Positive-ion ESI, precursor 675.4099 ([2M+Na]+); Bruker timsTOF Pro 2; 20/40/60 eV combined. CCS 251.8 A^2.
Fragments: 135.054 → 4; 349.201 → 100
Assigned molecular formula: C19H26N4O. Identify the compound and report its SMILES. CC(C)n1ccc(CN2CCCNC(=O)C2Cc2ccccc2)n1. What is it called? 3-benzyl-4-{[1-(propan-2-yl)-1H-pyrazol-3-yl]methyl}-1,4-diazepan-2-one.
